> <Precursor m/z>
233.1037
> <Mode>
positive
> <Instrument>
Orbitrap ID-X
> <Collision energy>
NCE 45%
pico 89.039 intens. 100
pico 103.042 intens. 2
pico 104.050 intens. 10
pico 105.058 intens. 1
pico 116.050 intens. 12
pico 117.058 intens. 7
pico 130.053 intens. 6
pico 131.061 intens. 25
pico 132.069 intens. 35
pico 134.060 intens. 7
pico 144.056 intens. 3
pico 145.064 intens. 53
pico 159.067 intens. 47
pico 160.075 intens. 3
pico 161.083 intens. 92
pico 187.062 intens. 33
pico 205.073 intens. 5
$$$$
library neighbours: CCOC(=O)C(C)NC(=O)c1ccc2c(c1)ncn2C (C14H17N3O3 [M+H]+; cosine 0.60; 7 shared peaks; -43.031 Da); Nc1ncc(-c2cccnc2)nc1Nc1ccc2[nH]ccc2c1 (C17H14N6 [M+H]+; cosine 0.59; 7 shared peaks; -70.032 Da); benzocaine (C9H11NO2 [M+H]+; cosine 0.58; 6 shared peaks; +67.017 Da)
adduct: [M+H]+
formula: C11H12N4O2
precursor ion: C11H13N4O2+
class: Diazanaphthalenes / Benzodiazines
groups: carbamate; benzene ring
name: todralazine
smiles: CCOC(=O)NNc1nncc2ccccc12
